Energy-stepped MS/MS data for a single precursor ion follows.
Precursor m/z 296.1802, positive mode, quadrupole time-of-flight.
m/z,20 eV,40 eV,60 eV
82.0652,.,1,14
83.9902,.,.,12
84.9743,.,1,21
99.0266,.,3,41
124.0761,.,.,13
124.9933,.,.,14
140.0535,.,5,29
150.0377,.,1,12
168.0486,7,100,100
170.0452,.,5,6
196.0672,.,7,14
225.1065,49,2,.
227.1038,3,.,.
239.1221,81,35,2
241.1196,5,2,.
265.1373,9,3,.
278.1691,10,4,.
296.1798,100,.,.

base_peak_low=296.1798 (C15H26N3OS+); base_peak_high=168.0486 (C8H10NOS+)
adduct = [M+H]+
fragments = 278.1691 C15H24N3S+, 239.1221 C12H19N2OS+, 225.1065 C11H17N2OS+, 196.0672 C9H12N2OS+, 168.0486 C8H10NOS+, 150.0377 C8H8NS+, 140.0535 C7H10NS+, 124.9933 C5H3NOS+
formula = C15H25N3OS
smiles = CC(C)Cc1nc(C(=O)N2CC(C)N(C)C(C)C2)cs1
name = (2R,6S)-1,2,6-trimethyl-4-[2-(2-methylpropyl)-1,3-thiazole-4-carbonyl]piperazine
